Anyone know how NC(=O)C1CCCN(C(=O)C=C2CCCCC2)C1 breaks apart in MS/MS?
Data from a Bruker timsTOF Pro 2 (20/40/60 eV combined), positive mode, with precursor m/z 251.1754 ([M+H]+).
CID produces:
77.0395|27 = C6H5+
79.0551|44 = C6H7+
81.0345|42 = C5H5O+
81.0711|21 = C6H9+
84.0816|112 = C5H10N+
93.0708|30 = C7H9+
95.0864|187 = C7H11+
100.0767|29 = C5H10NO+
112.0766|131 = C6H10NO+
123.0814|999 = C8H11O+
129.1031|618 = C6H13N2O+
234.1496|103 = C14H20NO2+
251.1760|288 = C14H23N2O2+
